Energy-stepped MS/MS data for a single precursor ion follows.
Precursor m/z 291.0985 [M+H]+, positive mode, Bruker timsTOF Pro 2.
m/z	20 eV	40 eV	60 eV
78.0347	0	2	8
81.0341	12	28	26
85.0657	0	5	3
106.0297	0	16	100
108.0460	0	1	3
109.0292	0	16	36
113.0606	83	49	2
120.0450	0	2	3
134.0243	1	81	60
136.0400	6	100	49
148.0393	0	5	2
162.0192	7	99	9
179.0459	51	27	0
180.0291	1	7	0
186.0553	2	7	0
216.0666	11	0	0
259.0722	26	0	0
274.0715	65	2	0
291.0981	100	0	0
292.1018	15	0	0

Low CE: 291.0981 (C14H15N2O5+) most intense. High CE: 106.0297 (C6H4NO+) most intense.
FRAGMENTS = 274.0715 C14H12NO5+, 259.0722 C13H11N2O4+, 216.0666 C12H10NO3+, 179.0459 C8H7N2O3+, 162.0192 C8H4NO3+, 136.0400 C7H6NO2+, 134.0243 C7H4NO2+, 113.0606 C6H9O2+
FORMULA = C14H14N2O5
SMILES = COC(=O)C1(COc2ccc3oc(C(N)=O)nc3c2)CC1
NAME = methyl 1-{[(2-carbamoyl-1,3-benzoxazol-5-yl)oxy]methyl}cyclopropane-1-carboxylate
